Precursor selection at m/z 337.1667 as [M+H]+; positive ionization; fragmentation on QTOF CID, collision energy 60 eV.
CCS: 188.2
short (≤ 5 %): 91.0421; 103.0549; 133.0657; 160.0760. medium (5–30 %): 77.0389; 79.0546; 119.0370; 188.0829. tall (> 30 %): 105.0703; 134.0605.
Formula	C19H20N4O2
Groups	amide, methoxy, benzene ring
Smiles	COc1ccc(-c2nc(CNC(=O)Cc3ccc(C)cc3)n[nH]2)cc1
